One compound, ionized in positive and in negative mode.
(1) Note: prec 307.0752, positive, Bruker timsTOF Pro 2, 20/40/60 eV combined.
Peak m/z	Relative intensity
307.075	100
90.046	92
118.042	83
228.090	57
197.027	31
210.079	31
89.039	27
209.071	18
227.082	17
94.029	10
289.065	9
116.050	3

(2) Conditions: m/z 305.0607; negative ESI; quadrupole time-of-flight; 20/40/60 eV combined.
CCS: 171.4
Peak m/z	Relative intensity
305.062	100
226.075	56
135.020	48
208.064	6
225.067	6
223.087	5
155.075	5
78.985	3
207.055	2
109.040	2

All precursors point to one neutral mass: 306.0679 from 307.0752 as [M+H]+, 306.0680 from 305.0607 as [M-H]-.
formula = C14H14N2O4S
fragments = from the [M-H]- precursor, 226.075 C13H10N2O2-, 225.067 C13H9N2O2-, 135.020 C6H3N2O2-
smiles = CS(=O)(=O)Cc1cccc(C(=O)Nc2ncccc2O)c1
